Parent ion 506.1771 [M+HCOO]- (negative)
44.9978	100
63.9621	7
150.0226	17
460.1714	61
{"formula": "C23H28FN3O4S", "fragments": "460.1714 C23H27FN3O4S-, 150.0226 C4H8NO3S-, 63.9621 O2S-", "groups": "sulfonamide; urea; benzene ring; morpholine; pyrrolidine; aryl fluoride", "smiles": "c1cc(C2CCCN2C(=O)NCc2ccccc2CS(=O)(=O)N2CCOCC2)ccc1F", "instrument": "Orbitrap ID-X", "collision_energy": "15% (normalized)"}
